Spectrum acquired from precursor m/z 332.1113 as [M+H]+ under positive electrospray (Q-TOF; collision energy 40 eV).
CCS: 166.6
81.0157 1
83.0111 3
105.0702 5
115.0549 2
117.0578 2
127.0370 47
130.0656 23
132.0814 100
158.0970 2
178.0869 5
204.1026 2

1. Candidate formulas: C10H20ClF2N5OS (-1.5 ppm), C15H16F3NO4 (+2.7 ppm), C10H14F5N5O2 (-8.3 ppm); 64 CHNOPSFCl formulas within 10 ppm
2. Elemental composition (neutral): C15H16F3NO4
3. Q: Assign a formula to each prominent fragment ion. 130.0656 C9H8N+; 127.0370 C4H6F3O+; 105.0702 C8H9+
4. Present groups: carboxylic acid, amide, benzene ring, trifluoromethyl
5. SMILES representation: CC(OCC(F)(F)F)C(=O)N1Cc2ccccc2CC1C(=O)O
